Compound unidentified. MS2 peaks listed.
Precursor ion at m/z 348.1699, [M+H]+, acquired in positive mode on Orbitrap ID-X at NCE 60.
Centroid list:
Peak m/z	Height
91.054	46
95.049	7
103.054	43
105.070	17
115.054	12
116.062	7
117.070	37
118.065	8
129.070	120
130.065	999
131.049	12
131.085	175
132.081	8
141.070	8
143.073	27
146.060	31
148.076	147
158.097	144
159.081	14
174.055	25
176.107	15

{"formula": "C21H21N3O2", "smiles": "O=C(NCc1cccc2cc[nH]c12)N1CCC2(C1)OCc1ccccc12"}
